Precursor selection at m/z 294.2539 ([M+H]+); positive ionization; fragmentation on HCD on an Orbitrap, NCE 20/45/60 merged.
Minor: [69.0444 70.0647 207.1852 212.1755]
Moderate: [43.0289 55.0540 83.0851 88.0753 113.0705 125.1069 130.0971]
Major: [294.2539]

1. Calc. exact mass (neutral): 293.2467
2. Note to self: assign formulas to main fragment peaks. 212.1755 C11H22N3O+, 130.0971 C5H12N3O+, 125.1069 C7H13N2+, 113.0705 C5H9N2O+, 88.0753 C4H10NO+, 83.0851 C6H11+, 55.0540 C4H7+
3. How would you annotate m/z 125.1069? C7H13N2+
4. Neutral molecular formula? C17H31N3O
5. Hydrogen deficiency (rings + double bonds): 4
6. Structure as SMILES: C1CCC(N=C(NC2CCCCC2)N2CCOCC2)CC1
